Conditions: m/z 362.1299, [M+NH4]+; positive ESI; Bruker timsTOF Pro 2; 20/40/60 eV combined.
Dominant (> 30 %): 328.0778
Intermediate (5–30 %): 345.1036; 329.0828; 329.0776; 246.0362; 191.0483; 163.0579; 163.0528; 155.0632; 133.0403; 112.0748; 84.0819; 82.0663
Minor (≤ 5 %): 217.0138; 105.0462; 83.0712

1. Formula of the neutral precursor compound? C13H17FN4O4S
2. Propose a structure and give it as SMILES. NC(=O)c1cc(NC(=O)C2CCN(S(N)(=O)=O)CC2)ccc1F
